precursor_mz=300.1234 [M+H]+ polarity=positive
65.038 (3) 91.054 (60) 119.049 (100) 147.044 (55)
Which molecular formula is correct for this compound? C17H17NO4. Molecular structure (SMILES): O=C(C=Cc1ccc(O)cc1)NCC(O)c1ccc(O)cc1. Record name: N-trans-p-Coumaroyloctopamine. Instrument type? Orbitrap ID-X. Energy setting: NCE 60.
